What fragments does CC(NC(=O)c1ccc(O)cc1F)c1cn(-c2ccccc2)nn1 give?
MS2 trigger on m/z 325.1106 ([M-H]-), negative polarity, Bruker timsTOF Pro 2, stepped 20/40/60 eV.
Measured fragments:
m/z 325.1104; 100 | 159.0926; 91 | 136.0207; 85 | 111.0251; 75 | 92.0501; 37 | 154.0309; 23 | 180.0462; 16 | 118.0665; 13.
